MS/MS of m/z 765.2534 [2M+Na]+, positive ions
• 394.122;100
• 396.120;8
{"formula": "C16H22FN3O4S", "precursor_ion": "C32H44F2N6NaO8S2+", "instrument": "Bruker timsTOF Pro 2", "collision_energy": "40 eV", "ccs": "259.6"}
